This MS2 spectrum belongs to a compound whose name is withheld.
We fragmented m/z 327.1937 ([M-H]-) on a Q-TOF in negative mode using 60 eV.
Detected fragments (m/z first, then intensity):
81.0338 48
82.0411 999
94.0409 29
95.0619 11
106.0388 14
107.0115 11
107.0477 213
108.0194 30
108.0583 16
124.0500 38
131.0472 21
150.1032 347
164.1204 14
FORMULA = C17H24N6O
SMILES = CCCCc1cc(N2CCC(n3ccc(NC(C)=O)n3)C2)ncn1
NAME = N-{1-[1-(6-butylpyrimidin-4-yl)pyrrolidin-3-yl]-1H-pyrazol-3-yl}acetamide
